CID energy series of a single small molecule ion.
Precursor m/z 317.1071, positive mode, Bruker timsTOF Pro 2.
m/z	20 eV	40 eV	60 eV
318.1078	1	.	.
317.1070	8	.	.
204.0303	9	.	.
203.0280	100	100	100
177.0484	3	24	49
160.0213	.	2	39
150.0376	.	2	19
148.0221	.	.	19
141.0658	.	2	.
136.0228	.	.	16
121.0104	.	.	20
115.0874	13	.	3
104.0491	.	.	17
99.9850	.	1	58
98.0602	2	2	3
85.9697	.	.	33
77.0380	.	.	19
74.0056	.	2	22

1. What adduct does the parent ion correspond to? [M+H]+
2. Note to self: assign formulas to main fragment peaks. 203.0280 C10H7N2OS+; 177.0484 C9H9N2S+; 160.0213 C9H6NS+; 115.0874 C5H11N2O+; 77.0380 C6H5+
3. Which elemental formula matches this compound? C15H16N4O2S
4. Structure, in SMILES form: O=C1CCC(NC(=O)Nc2cc(-c3ccccc3)ns2)CN1
